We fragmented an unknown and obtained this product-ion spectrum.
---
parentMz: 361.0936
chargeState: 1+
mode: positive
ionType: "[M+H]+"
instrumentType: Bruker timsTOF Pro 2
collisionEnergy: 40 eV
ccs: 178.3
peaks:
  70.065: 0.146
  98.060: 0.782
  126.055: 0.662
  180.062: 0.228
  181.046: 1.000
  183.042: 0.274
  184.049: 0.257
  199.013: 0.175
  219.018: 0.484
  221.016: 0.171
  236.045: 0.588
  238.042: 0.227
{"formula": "C16H16ClF3N2O2", "smiles": "O=C1CC(C(=O)NC2(c3cc(C(F)(F)F)ccc3Cl)CC2)CCN1", "name": "N-{1-[2-chloro-5-(trifluoromethyl)phenyl]cyclopropyl}-2-oxopiperidine-4-carboxamide"}
